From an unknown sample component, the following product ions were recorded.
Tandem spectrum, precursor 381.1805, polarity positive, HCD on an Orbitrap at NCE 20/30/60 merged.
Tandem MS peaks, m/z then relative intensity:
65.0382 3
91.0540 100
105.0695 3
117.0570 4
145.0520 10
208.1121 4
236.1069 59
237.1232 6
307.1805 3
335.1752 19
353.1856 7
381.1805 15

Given [M+H]+, one obtains M = 381.1805 - 1.0073 = 380.1732 Da.
42 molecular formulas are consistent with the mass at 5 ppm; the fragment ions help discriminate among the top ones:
C12H22F2N8O4 0.0 ppm, 100%
C22H24N2O4 -1.0 ppm, 100%
C13H26FN6O4P -1.3 ppm, 100%
C14H26ClFN6O3 -1.8 ppm, 95%
Parsimony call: C22H24N2O4 (-1.0 ppm, RDBE 12) beats C12H22F2N8O4, which covers the fragments equally but needs more heteroatom kinds.
Fragment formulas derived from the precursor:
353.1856 C21H25N2O3+, loss of carbon monoxide (CO)
335.1752 C21H23N2O2+, loss of formic acid (or H2O + CO) (CH2O2)
236.1069 C16H14NO+, loss of C6H11NO3
208.1121 C15H14N+, loss of C7H11NO4
145.0520 C9H7NO+, loss of C13H18NO3
117.0570 C8H7N+, loss of C14H18NO4
91.0540 C7H7+, loss of C15H18N2O4; benzyl/tropylium
Likely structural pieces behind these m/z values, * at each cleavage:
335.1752 *C(NC(=O)Cn1ccc2cc(OCc3ccccc3)ccc21)C(C)C
236.1069 *Cn1ccc2cc(OCc3ccccc3)ccc21
117.0570 *c1ccc2c(ccn2*)c1
91.0540 *Cc1ccccc1
Confirmed: CC(C)C(NC(=O)Cn1ccc2cc(OCc3ccccc3)ccc21)C(=O)O (C22H24N2O4).
